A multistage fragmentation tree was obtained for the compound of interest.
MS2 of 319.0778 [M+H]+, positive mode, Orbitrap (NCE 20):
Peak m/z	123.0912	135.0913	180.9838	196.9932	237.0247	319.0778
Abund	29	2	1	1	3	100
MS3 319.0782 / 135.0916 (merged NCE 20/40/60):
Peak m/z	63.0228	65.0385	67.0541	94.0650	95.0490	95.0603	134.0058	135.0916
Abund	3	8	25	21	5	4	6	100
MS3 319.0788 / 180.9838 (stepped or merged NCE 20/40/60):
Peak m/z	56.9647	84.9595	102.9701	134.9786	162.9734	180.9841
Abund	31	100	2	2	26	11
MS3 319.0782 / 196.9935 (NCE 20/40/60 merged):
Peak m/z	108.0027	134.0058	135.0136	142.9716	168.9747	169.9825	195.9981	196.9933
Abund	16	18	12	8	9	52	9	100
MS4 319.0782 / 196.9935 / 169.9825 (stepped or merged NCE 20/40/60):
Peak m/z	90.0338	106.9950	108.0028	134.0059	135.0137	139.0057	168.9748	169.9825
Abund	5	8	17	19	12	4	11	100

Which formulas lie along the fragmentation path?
C15H16ClN4S+, minus C7H5ClN2S gives C8H11N2+
C15H16ClN4S+, minus C7H10N2 gives C8H6ClN2S+, minus CHN gives C7H5ClNS+
What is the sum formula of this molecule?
C15H15ClN4S
Structure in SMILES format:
Cc1nccn1CC1CN(c2nc3ccc(Cl)cc3s2)C1
